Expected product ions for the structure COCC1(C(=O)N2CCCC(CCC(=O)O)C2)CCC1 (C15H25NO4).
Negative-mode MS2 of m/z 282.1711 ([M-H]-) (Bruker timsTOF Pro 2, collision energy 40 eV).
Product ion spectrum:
strong (>30%): 123.082 [C8H11O-] 210.150 [C12H20NO2-] 254.141 [C13H20NO4-] 282.171 [C15H24NO4-]
medium (5-30%): 109.028 [C6H5O2-] 110.061 [C6H8NO-] 111.082 [C7H11O-] 125.061 [C7H9O2-] 134.062 [C8H8NO-] 138.093 [C8H12NO-] 182.118 [C10H16NO2-] 206.155 [C13H20NO-] 238.181 [C14H24NO2-]
Collision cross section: 179.2
